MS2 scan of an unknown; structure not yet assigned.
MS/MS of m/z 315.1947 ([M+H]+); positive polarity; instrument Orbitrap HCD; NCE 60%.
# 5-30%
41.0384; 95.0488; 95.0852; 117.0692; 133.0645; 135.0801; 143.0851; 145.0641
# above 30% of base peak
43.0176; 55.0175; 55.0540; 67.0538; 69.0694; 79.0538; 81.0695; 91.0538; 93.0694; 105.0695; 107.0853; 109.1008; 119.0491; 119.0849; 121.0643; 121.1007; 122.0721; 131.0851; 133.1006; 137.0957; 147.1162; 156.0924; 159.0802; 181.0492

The [M+H]+ assignment implies a neutral mass of 315.1947 - 1.0073 = 314.1874 Da.
A 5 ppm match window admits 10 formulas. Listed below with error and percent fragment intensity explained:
C15H27ClN4O +0.3 ppm, 80%
C14H27N4O2P +0.8 ppm, 86%
C20H26O3 -2.5 ppm, 97%
C13H23FN6O2 +2.5 ppm, 88%
C13H26N6OS -4.6 ppm, 86%
Highest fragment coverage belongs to C20H26O3, which deviates by -2.5 ppm and has RDBE 8.
Key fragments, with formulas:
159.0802 C11H11O+, loss of C9H16O2
119.0849 C9H11+, loss of C11H16O3
105.0695 C8H9+, loss of C12H18O3
91.0538 C7H7+, loss of C13H20O3
79.0538 C6H7+, loss of C14H20O3
Likely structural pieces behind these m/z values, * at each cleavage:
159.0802 *C=CC(C)=CC=CC(C)=CC(*)=O
105.0695 *C=C(C)C=CC=C(*)C
91.0538 *C=CC=C(C)C=C*
Taken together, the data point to 4-Oxoretinoic acid (C20H26O3; CC(C=CC1=C(C)C(=O)CCC1(C)C)=CC=CC(C)=CC(=O)O).
